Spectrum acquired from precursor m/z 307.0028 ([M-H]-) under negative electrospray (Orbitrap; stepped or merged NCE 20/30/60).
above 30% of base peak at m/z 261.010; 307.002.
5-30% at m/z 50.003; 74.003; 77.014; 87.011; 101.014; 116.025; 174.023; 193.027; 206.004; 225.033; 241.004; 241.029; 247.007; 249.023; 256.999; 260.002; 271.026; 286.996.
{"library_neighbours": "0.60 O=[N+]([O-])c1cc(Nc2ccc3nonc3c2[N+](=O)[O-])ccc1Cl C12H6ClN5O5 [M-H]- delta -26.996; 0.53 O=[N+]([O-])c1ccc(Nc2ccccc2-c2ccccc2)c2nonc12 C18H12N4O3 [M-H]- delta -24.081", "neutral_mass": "308.0112", "candidate_formulas": "C8H11ClF2O8 (-3.2 ppm), C13H9FN2O2S2 (+3.7 ppm), C12H6ClFN4O3 (-3.8 ppm), C9H9FN2O7S (-4.5 ppm); 45 CHNOPSFCl formulas within 5 ppm", "formula": "C12H6ClFN4O3", "neutral_losses": "FH (hydrogen fluoride) to 286.996; ClH (hydrogen chloride) to 271.026; NO2 (a nitro radical) to 261.010", "rdbe": "11", "smiles": "c1(Cl)cc(F)cc(Nc2ccc3nonc3c2[N+](=O)[O-])c1"}
